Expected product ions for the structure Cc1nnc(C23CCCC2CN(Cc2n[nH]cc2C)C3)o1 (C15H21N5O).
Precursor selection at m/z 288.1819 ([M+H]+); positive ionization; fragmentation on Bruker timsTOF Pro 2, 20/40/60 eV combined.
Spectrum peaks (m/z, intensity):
# m/z,Abundance,Ion
288.1821,100,C15H22N5O+
194.1299,88,C10H16N3O+
165.1033,13,C9H13N2O+
152.1196,3,C8H14N3+
151.0877,7,C8H11N2O+
110.0972,4,C7H12N+
95.0611,43,C5H7N2+
81.0707,3,C6H9+
